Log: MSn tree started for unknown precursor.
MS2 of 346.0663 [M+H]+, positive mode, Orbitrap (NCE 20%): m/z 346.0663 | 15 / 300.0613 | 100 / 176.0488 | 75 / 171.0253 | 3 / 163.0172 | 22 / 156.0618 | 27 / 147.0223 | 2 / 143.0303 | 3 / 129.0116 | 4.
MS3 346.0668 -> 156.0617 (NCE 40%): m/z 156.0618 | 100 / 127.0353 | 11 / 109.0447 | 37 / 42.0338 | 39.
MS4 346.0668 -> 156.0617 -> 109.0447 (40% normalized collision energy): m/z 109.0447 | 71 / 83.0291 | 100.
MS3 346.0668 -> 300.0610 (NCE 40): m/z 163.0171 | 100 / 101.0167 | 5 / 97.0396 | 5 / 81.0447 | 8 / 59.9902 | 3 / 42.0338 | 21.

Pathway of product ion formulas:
C13H14F2N3O4S+ -(C5H6N2O4S)-> C8H8F2N+ -(CH2FN)-> C7H6F+
C13H14F2N3O4S+ -(CH2O2)-> C12H12F2N3O2S+
- Predicted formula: C13H13F2N3O4S
- What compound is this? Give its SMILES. CN(C(C(=O)O)c1c(F)cccc1F)S(=O)(=O)c1cn(C)cn1
